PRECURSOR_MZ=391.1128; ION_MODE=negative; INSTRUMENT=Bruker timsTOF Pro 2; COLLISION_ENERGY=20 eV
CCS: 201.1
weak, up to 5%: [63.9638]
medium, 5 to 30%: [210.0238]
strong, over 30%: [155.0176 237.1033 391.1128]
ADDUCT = [M-H]-
FORMULA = C22H20N2O3S
PRECURSOR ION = C22H19N2O3S-
SMILES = O=C(CNS(=O)(=O)Cc1ccccc1)Nc1ccc2c(c1)Cc1ccccc1-2
NAME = N-(9H-fluoren-2-yl)-2-(phenylmethanesulfonamido)acetamide
